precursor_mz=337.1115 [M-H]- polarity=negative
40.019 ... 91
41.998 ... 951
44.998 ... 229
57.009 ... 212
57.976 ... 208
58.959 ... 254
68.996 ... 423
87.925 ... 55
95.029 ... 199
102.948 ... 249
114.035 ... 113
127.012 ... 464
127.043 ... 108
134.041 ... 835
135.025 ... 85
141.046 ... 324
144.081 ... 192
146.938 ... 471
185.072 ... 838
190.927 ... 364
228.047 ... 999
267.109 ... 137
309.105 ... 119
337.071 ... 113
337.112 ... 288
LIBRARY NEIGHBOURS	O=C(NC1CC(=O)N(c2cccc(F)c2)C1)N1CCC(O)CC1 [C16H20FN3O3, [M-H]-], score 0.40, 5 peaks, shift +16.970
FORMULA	C18H15FN4O2
PRECURSOR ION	C18H14FN4O2-
DIAGNOSTIC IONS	41.998 = cyanate
SMILES	Cc1ccc(N2C(=O)C3N=NN(c4ccc(F)cc4)C3C2=O)cc1C
NAME	5-(3,4-DIMETHYLPHENYL)-1-(4-FLUOROPHENYL)-1H,3AH,4H,5H,6H,6AH-PYRROLO[3,4-D][1,2,3]TRIAZOLE-4,6-DIONE
INSTRUMENT	Orbitrap ID-X, MSn scans merged into one pseudo-MS2
COLLISION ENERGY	NCE 20/40/45/60 merged
